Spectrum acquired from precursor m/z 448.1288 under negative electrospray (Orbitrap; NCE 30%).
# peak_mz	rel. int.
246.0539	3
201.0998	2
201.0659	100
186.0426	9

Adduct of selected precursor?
[M-H]-
Neutral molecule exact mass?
449.1363
Which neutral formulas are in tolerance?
C22H19F4N3O3 (-0.4 ppm), C13H22F3N5O9 (-2.0 ppm), C27H19N3O4 (-3.3 ppm), C12H29ClN7O5PS (-3.6 ppm); 120 CHNOPSFCl formulas within 5 ppm
What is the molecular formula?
C22H19F4N3O3
Which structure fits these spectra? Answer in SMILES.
COc1ccc(-c2ccc(=O)n(CCCC(=O)Nc3ccc(F)c(C(F)(F)F)c3)n2)cc1
